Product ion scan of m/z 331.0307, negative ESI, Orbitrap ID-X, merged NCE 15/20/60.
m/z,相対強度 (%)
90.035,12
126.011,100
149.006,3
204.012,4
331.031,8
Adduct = [M-H]-
Formula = C16H13ClN2O2S
Smiles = O=C(NCc1cc(-c2ccco2)cs1)Nc1ccccc1Cl
